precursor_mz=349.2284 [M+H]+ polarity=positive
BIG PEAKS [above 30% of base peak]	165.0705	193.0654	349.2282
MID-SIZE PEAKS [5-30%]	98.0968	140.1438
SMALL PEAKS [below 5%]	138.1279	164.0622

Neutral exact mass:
348.2202
Possible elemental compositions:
C23H28N2O (+2.8 ppm), C12H28N8O4 (-6.4 ppm), C20H32N2OS (-6.9 ppm), C16H33N2O4P (+9.6 ppm); 19 CHNOPSFCl formulas within 10 ppm
What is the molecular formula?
C23H28N2O
Formula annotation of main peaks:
193.0654 C14H9O+, 165.0705 C13H9+, 140.1438 C9H18N+, 98.0968 C6H12N+
Annotated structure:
CCCCN1CCC(NC(=O)c2ccc3c(c2)Cc2ccccc2-3)CC1
Which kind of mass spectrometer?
Bruker timsTOF Pro 2
Energy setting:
stepped 20/40/60 eV
CCS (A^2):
196.0
